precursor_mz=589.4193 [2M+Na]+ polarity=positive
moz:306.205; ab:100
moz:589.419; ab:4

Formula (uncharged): C16H29NO3. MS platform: Bruker timsTOF Pro 2. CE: 20/40/60 eV combined. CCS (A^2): 248.4.
